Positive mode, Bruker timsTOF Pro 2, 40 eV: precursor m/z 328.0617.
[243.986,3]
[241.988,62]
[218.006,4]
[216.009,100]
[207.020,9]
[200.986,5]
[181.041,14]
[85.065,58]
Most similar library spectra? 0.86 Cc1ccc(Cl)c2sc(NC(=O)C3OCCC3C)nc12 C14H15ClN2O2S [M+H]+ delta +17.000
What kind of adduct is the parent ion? [M+H]+
Exact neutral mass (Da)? 327.0541
Composition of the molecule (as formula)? C14H15Cl2N3O2
Give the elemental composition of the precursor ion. C14H16Cl2N3O2+
Structure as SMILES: CC1CCOC1C(=O)Nc1nc2cc(Cl)c(Cl)cc2n1C
What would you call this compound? rac-(2R,3S)-N-(5,6-dichloro-1-methyl-1H-1,3-benzodiazol-2-yl)-3-methyloxolane-2-carboxamide
